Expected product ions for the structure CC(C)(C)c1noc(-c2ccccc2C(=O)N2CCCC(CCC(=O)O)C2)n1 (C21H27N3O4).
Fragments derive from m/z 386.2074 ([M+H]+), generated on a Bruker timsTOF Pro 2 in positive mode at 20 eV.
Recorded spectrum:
m/z | norm. int. | Ion
173.0378 | 25 | 
229.0953 | 100 | C13H13N2O2+
230.0639 | 9 | 
230.0900 | 32 | 
288.1209 | 57 | 
386.2075 | 88 | C21H28N3O4+
CCS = 188.4
